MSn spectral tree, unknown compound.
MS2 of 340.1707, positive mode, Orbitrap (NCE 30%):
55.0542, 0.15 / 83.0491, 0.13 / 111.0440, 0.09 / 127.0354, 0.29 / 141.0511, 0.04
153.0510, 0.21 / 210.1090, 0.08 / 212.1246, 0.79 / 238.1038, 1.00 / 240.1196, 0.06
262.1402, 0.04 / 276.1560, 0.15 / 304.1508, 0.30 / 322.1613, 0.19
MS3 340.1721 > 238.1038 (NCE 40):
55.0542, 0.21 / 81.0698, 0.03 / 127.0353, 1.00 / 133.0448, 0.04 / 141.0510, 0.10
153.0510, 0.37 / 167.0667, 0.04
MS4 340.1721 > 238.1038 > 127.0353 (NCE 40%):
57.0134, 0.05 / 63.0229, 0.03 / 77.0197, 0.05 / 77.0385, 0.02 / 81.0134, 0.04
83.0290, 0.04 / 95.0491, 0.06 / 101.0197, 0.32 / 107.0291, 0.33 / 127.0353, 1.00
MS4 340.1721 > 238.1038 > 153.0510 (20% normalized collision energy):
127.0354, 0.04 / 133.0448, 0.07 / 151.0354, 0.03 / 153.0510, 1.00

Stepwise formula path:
C18H24F2NO3+ -(C5H10O2)-> C13H14F2NO+ -(C6H9NO)-> C7H5F2+
C18H24F2NO3+ -(C5H10O2)-> C13H14F2NO+ -(C4H7NO)-> C9H7F2+
Ion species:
[M+H]+
Assigned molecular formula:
C18H23F2NO3
Compound:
1-{4-[(2,5-difluorophenyl)methyl]piperidin-1-yl}-2-hydroxy-2-(1-hydroxycyclobutyl)ethan-1-one
2D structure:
O=C(C(O)C1(O)CCC1)N1CCC(Cc2cc(F)ccc2F)CC1
